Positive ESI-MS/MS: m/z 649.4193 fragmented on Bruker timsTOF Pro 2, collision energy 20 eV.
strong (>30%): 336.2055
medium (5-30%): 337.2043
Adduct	[2M+Na]+
Formula	C19H27N3O
Fragments	336.2055 C19H27N3NaO+
